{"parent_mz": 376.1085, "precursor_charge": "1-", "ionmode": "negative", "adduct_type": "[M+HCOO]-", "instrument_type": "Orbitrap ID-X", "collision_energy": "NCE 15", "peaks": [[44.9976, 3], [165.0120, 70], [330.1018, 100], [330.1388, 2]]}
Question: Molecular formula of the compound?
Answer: C15H17N5O2S
Question: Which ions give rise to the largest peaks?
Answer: 330.1018 C15H16N5O2S-
Question: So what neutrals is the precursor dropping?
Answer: CH2O2 (formic acid from the adduct) to 330.1018
Question: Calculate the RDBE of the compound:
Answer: 10
Question: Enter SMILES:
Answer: CCn1nccc1C(=O)NCCn1c(C)nc2sccc2c1=O
